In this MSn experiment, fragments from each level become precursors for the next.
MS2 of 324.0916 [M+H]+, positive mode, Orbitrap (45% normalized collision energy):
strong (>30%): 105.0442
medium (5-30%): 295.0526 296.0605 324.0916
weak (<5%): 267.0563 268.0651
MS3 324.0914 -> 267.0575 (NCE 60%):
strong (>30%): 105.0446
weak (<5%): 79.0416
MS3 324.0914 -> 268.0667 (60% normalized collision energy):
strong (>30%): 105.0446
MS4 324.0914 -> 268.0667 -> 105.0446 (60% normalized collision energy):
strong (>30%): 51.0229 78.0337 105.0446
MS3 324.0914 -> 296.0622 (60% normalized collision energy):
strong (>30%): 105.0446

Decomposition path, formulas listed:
C16H14N5OS+ -(C2H4)-> C14H10N5OS+
- Molecular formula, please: C16H13N5OS
- What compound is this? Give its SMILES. CCOc1ccccc1-c1nn2c(-c3ccncc3)nnc2s1
